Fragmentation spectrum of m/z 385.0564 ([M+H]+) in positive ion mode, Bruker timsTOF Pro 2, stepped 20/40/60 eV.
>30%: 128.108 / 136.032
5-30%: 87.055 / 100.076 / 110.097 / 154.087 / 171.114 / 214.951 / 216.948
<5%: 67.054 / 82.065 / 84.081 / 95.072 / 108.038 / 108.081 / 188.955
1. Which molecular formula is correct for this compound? C16H18BrFN2O3
2. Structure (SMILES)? O=C(NC1COc2cc(F)c(Br)cc21)N1CCOCC2(CC2)C1
3. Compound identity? N-(5-bromo-6-fluoro-2,3-dihydro-1-benzofuran-3-yl)-5-oxa-8-azaspiro[2.6]nonane-8-carboxamide
